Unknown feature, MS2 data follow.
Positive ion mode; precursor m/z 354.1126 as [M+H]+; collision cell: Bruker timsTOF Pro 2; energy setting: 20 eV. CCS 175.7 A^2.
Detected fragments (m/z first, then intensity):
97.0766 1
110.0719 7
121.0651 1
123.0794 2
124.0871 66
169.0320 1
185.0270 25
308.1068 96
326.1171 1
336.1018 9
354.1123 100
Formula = C15H19N3O5S
Smiles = CCN(c1cnn(C)c1)S(=O)(=O)c1ccc(OC)c(CC(=O)O)c1
